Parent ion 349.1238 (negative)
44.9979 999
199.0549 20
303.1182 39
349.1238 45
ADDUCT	[M+HCOO]-
NEUTRAL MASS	304.1245
FORMULA	C16H20N2O2S
GROUPS	alcohol, urea, benzene ring, thiophene
SMILES	O=C(NCCc1ccccc1)NCCC(O)c1ccsc1
INSTRUMENT	Orbitrap ID-X
COLLISION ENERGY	NCE 15
